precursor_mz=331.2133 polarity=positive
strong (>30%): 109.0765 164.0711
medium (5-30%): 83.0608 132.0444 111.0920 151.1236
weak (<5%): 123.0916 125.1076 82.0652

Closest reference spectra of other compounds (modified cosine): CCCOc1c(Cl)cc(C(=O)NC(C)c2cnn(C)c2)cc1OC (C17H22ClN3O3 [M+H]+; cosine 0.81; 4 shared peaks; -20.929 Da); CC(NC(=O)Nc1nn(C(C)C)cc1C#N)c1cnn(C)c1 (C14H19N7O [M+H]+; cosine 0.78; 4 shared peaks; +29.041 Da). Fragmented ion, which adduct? [M+H]+. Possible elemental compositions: C18H26N4O2 (+1.4 ppm), C15H30ClF3N2 (+3.2 ppm), C11H23FN10O (+6.0 ppm); 20 CHNOPSFCl formulas within 10 ppm. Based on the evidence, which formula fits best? C18H26N4O2. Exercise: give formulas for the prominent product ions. 164.0711 C9H10NO2+; 132.0444 C8H6NO+; 111.0920 C6H11N2+; 109.0765 C6H9N2+; 83.0608 C4H7N2+. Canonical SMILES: COC(=O)Nc1ccc(CNC(C)c2cnn(C(C)C)c2C)cc1. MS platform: Bruker timsTOF Pro 2. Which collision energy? 40 eV. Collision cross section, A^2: 171.2.
